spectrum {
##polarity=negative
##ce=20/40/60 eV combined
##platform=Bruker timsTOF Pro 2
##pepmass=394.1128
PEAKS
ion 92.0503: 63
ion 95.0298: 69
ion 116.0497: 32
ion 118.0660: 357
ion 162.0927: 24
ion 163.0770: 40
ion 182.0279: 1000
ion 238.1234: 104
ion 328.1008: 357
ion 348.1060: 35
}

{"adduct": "[M+HCOO]-", "formula": "C18H20FNO3S", "smiles": "Cc1cccc(CCC(=O)NCCS(=O)(=O)c2ccccc2F)c1", "name": "N-[2-(2-fluorobenzenesulfonyl)ethyl]-3-(3-methylphenyl)propanamide"}
